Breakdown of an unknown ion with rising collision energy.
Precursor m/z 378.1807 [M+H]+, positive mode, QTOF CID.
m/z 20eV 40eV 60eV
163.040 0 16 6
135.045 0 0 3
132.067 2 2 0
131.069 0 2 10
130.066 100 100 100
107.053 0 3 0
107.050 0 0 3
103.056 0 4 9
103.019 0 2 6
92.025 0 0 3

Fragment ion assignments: 163.040 C9H7O3+, 130.066 C9H8N+. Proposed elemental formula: C22H23N3O3. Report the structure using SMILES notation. COC(=O)c1ccc(C(=O)N2CCN(Cc3cc4ccccc4[nH]3)CC2)cc1.
